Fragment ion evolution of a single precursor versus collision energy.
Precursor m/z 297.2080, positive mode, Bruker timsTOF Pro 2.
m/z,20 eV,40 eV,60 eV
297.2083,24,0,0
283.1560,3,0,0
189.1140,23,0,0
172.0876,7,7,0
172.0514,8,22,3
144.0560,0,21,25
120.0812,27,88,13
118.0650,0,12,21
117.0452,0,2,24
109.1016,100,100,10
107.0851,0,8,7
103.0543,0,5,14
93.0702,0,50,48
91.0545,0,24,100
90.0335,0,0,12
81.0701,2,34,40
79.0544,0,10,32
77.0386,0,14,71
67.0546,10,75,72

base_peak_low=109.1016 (C8H13+); base_peak_high=91.0545 (C7H7+)
Adduct: [M+H]+
Fragments: 189.1140 C10H13N4+; 120.0812 C8H10N+; 118.0650 C8H8N+; 109.1016 C8H13+; 103.0543 C8H7+; 93.0702 C7H9+; 91.0545 C7H7+; 81.0701 C6H9+
Formula: C18H24N4
Smiles: c1cc(Cn2cncn2)ccc1CNC1CCCC2CC21C
